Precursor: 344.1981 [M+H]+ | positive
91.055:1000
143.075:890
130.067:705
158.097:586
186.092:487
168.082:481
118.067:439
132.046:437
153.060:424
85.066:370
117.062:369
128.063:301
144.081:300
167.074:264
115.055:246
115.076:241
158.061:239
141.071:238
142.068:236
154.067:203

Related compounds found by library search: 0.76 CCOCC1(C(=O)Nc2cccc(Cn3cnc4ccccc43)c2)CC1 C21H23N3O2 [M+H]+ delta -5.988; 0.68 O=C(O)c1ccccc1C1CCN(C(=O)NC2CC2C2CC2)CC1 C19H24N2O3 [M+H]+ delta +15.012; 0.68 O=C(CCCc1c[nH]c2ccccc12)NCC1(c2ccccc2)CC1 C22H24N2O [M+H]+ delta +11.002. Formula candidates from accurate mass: C16H26FN3O4 (+0.3 ppm), C12H31ClN5O2P (+1.3 ppm), C19H25N3O3 (+3.6 ppm), C19H25F4N (-4.3 ppm), C13H30ClN3O5 (+10.0 ppm); 39 CHNOPSFCl formulas within 10 ppm. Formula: C19H25N3O3. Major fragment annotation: 186.092 C12H12NO+; 168.082 C12H10N+; 158.097 C11H12N+; 143.075 C10H9N+; 132.046 C8H6NO+; 130.067 C9H8N+; 118.067 C8H8N+; 91.055 C7H7+. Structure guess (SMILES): COC1(C(=O)Nc2cccc(Cn3nc(C)cc3C)c2)CCOCC1. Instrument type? Bruker timsTOF Pro 2. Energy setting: 60 eV. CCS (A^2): 183.9.
